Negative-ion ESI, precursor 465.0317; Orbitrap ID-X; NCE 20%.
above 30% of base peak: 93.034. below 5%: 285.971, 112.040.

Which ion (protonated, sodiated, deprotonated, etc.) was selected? [M-H]-
Composition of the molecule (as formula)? C19H19IN2O4
Elemental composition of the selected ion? C19H18IN2O4-
What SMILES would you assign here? Cc1cc(I)ccc1NC(=O)C1CC(O)CN1C(=O)Oc1ccccc1
